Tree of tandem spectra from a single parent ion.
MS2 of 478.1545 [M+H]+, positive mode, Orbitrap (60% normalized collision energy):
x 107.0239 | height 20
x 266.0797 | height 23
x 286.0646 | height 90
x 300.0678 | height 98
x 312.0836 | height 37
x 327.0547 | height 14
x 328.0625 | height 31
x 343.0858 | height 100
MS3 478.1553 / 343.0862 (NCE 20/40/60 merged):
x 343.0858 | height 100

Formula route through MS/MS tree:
C24H24N5O4S+, minus C8H9NO gives C16H15N4O3S+
FORMULA: C24H23N5O4S
SMILES: c1(C)ccccc1NC(=O)CSc1nc(-c2ccccc2OC)nc2c1c(=O)n(C)c(=O)n2C
